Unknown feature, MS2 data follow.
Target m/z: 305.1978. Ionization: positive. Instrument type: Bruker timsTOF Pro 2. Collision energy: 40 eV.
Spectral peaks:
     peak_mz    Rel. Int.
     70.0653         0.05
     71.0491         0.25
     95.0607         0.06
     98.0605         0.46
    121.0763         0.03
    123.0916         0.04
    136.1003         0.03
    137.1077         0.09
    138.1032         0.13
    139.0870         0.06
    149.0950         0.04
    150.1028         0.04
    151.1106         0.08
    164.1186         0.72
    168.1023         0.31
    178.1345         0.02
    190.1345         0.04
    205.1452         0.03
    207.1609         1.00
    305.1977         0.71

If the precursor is [M+H]+, then M = 305.1978 - 1.0073 = 304.1905 Da.
12 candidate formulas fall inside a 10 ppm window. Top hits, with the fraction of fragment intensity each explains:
C16H24N4O2 +2.0 ppm, 100%
C9H21FN10O +7.0 ppm, 91%
C11H22F2N8 -9.9 ppm, 67%
We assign C16H24N4O2, which fits the MS/MS peaks best (+2.0 ppm; RDBE = 7).
Peak-by-peak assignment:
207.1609 C11H19N4+, loss of C5H6O2
168.1023 C9H14NO2+, loss of C7H11N3
164.1186 C9H14N3+, loss of C7H11NO2
138.1032 C7H12N3+, loss of C9H13NO2
137.1077 C8H13N2+, loss of C8H12N2O2
98.0605 C5H8NO+, loss of C11H17N3O
71.0491 C4H7O+, loss of C12H18N4O
Substructure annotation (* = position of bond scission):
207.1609 *N1CCN(c2ccnc(C(C)C)n2)CC1
168.1023 *CCN(CC*)C(=O)C1CCCO1
138.1032 *N(*)c1ccnc(C(C)C)n1
71.0491 *C1CCCO1
Structure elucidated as CC(C)c1nccc(N2CCN(C(=O)C3CCCO3)CC2)n1; its formula is C16H24N4O2.
Stereochemistry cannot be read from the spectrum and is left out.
